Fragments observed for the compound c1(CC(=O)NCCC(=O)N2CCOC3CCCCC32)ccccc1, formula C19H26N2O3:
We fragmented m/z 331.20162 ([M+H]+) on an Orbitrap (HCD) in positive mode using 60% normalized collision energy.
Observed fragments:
44.04959 8 C2H6N+
55.01794 15 C3H3O+
72.04447 48 C3H6NO+
81.07001 12 C6H9+
91.05441 100 C7H7+
120.08115 23 C8H10N+
136.07620 9 C8H10NO+
142.12321 58 C8H16NO+
